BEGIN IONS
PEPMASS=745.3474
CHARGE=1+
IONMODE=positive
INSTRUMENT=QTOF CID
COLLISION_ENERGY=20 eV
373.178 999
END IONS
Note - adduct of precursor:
[2M+H]+
Formula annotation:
C21H20N6O
Looking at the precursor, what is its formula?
C42H41N12O2+
